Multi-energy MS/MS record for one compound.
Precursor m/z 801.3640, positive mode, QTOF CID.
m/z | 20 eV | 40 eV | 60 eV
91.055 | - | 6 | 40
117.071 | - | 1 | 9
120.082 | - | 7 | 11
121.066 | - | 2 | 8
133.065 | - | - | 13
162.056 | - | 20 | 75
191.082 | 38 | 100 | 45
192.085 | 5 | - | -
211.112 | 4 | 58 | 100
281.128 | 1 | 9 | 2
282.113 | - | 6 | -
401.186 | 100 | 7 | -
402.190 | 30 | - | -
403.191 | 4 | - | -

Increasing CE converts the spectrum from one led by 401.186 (C25H25N2O3+) to one led by 211.112 (C15H15O+).
{"adduct": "[2M+H]+", "formula": "C25H24N2O3", "smiles": "CC(NC(=O)C1CNC(=O)c2ccccc21)c1cccc(OCc2ccccc2)c1", "name": "N-[(1S)-1-[3-(benzyloxy)phenyl]ethyl]-1-oxo-1,2,3,4-tetrahydroisoquinoline-4-carboxamide"}
